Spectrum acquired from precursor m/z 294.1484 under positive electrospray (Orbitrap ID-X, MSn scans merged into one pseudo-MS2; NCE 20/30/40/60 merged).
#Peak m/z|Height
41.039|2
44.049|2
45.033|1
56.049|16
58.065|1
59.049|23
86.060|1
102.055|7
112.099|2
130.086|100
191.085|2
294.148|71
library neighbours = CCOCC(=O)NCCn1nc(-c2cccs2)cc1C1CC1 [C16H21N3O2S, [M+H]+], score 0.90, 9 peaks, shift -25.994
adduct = [M+H]+
formula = C11H23N3O4S
precursor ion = C11H24N3O4S+
smiles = CCOCC(=O)NCCN1CCN(S(C)(=O)=O)CC1
